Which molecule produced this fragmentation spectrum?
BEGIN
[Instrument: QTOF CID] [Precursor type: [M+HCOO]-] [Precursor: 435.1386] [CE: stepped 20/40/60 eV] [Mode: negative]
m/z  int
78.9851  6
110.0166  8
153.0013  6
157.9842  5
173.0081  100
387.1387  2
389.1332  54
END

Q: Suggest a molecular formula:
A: C20H23FN2O3S
Q: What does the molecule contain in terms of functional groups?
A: amide, sulfone, tertiary amine, benzene ring, piperidine, aryl fluoride
Q: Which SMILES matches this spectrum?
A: CS(=O)(=O)c1ccc(F)c(C(=O)NC2CCN(Cc3ccccc3)CC2)c1
Q: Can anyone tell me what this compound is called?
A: N-(1-benzylpiperidin-4-yl)-2-fluoro-5-methanesulfonylbenzamide
